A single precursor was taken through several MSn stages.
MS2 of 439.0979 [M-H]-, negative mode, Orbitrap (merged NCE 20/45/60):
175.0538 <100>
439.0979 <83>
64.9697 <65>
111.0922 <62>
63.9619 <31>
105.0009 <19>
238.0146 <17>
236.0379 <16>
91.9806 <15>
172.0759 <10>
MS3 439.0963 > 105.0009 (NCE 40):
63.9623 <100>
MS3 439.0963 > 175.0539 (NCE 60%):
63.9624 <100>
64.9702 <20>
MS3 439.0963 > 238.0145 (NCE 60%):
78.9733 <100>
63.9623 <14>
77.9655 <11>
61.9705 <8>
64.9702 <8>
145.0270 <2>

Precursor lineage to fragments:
C17H22F3N2O4S2- -(C14H17F3N2O2S)-> C3H5O2S-
formula: C17H23F3N2O4S2
smiles: O=S(=O)(Cc1ccc(C(F)(F)F)cc1)NCC1CCN(S(=O)(=O)C2CC2)CC1
